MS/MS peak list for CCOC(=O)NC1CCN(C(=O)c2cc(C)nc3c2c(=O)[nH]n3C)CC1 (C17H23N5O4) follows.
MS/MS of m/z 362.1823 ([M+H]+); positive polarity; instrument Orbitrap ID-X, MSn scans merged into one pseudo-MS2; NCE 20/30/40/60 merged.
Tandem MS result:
80.0494[5.9] "C5H6N+";93.0447[2.8] "C5H5N2+";105.0447[9.7] "C6H5N2+";106.0525[17.6] "C6H6N2+";107.0604[33.3] "C6H7N2+";134.0713[35.4] "C7H8N3+";149.0585[8.6] "C7H7N3O+";162.0662[19.8] "C8H8N3O+";164.0819[18.2] "C8H10N3O+";180.0768[41.5];190.0611[9.7] "C9H8N3O2+";208.0717[73.5];219.0877[32.7] "C10H11N4O2+";273.1346[8.4] "C14H17N4O2+";316.1403[100.0] "C15H18N5O3+";362.1818[6.9] "C17H24N5O4+"
